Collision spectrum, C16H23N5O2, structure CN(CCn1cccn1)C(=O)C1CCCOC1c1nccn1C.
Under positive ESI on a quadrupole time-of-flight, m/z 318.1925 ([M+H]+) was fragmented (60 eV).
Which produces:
mz,intensity,formula
81.045,18,C4H5N2+
83.013,28,
83.049,21,C5H7O+
83.061,21,C4H7N2+
95.061,100,C5H7N2+
107.061,14,C6H7N2+
109.040,51,C5H5N2O+
111.044,73,C6H7O2+
119.061,30,C7H7N2+
120.069,54,C7H8N2+
121.076,65,C7H9N2+
132.068,22,C8H8N2+
133.076,30,C8H9N2+
135.092,19,C8H11N2+
137.071,18,C7H9N2O+
140.071,53,C7H10NO2+
147.092,62,C9H11N2+
165.066,19,C8H9N2O2+
168.102,16,C9H14NO2+
193.097,22,C10H13N2O2+
CCS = 167.4
